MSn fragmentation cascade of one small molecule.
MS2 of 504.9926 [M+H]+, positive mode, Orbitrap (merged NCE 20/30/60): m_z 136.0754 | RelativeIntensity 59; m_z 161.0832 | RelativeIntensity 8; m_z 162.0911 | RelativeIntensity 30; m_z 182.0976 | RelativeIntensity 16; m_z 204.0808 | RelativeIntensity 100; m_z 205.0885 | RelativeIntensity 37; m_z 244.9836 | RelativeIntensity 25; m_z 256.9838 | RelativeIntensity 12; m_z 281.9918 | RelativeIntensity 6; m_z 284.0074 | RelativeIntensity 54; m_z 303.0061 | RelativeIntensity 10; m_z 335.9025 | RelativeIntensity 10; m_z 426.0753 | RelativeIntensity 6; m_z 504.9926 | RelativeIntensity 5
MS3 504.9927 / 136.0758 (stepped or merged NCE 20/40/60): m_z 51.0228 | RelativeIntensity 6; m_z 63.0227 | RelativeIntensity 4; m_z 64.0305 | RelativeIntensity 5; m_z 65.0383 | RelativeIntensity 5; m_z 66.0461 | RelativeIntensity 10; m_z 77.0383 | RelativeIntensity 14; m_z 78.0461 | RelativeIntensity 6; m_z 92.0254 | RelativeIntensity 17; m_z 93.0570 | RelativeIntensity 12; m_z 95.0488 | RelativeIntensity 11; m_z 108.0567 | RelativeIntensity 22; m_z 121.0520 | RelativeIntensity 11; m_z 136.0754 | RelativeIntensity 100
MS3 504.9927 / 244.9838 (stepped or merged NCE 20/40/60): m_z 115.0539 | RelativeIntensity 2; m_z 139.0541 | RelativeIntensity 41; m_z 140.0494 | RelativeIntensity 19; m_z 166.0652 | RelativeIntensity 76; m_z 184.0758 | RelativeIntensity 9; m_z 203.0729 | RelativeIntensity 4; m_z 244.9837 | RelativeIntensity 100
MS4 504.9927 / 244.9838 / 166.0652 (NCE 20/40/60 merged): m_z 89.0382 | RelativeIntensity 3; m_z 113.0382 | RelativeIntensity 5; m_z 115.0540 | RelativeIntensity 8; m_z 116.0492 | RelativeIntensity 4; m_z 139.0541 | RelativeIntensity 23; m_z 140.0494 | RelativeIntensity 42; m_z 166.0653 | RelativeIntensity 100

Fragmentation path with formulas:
C22H20Br2FN2O+, minus C14H10Br2FN gives C8H10NO+
C22H20Br2FN2O+, minus C10H12BrFNO gives C12H8BrN+
1. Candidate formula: C22H19Br2FN2O
2. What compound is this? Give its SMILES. COc1cccc(NCC(F)Cn2c3ccc(Br)cc3c3cc(Br)ccc32)c1
3. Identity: P7C3-A20
